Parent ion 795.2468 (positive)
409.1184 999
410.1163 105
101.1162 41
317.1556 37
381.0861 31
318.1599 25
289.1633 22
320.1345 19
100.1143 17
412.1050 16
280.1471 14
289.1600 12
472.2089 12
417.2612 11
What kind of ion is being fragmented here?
[2M+Na]+
Determine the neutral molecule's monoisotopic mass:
386.1300
Identify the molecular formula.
C20H22N2O4S
Putative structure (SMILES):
O=C1NCCc2ccc(S(=O)(=O)NCc3ccccc3OCC3CC3)cc21
MS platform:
Bruker timsTOF Pro 2
Energy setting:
40 eV
CCS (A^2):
263.0
